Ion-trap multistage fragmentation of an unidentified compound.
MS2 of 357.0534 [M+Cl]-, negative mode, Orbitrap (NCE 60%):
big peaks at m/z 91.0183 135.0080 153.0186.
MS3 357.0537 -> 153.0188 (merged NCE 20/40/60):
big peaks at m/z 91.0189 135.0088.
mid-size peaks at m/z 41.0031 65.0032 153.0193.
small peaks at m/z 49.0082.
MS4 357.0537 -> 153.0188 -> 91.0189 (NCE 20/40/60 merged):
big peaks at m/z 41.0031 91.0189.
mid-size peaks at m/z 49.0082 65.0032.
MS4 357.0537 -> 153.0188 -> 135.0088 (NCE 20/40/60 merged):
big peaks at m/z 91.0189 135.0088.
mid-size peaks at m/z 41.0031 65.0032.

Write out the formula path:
C19H14ClO5- -(C12H9ClO)-> C7H5O4- -(CH2O3)-> C6H3O-
C19H14ClO5- -(C12H9ClO)-> C7H5O4- -(H2O)-> C7H3O3-
Formula	C19H14O5
Smiles	O=C(COC(=O)c1ccc(O)cc1O)c1ccc2ccccc2c1
